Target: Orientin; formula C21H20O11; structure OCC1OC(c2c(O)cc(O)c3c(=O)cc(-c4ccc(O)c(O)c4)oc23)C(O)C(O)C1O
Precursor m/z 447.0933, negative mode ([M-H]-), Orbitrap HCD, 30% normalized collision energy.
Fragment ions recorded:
strong, above 30% of base peak: 327.049 [C17H11O7-]; 357.059 [C18H13O8-]
medium, 5-30%: 297.039 [C16H9O6-]
weak, below 5%: 285.039 [C15H9O6-]; 299.055 [C16H11O6-]; 369.060 [C19H13O8-]; 447.091 [C21H19O11-]
